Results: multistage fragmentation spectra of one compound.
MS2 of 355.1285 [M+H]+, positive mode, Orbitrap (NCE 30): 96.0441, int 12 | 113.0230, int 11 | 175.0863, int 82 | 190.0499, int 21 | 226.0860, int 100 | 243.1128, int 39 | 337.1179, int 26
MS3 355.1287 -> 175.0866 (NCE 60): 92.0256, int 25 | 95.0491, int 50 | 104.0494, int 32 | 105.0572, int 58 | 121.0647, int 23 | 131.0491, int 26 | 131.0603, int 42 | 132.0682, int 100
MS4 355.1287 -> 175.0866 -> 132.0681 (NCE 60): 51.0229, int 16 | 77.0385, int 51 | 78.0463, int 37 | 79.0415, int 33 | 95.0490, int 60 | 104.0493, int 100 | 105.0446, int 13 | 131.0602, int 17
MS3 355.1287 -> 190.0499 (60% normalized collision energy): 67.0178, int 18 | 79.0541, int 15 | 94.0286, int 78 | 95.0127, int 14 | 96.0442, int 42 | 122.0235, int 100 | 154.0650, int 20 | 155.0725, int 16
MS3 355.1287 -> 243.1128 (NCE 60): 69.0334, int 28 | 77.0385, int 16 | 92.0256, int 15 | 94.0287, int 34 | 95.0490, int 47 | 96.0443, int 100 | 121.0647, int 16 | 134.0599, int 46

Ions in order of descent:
C19H19N2O5+ -(C9H8O4)-> C10H11N2O+ -(C2H3O)-> C8H8N2+
C19H19N2O5+ -(C9H11NO2)-> C10H8NO3+
C19H19N2O5+ -(C5H4O3)-> C14H15N2O2+
Proposed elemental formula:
C19H18N2O5
2D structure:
COc1ccc(C2=NN(C(=O)C3CC3C(=O)O)C(c3ccco3)C2)cc1
